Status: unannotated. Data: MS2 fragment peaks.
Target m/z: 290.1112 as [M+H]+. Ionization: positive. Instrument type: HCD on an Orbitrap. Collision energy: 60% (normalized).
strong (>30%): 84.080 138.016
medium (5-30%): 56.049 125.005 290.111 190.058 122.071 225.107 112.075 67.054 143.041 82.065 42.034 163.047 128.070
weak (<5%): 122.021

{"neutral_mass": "289.1038", "precursor_ion": "C12H15F3N3O2+", "formula": "C12H14F3N3O2", "rdbe": "6", "smiles": "C1CCC(C(=O)O)CN1c1cc(C(F)(F)F)nc(C)n1", "name": "(3R)-1-[2-methyl-6-(trifluoromethyl)pyrimidin-4-yl]piperidine-3-carboxylic acid"}
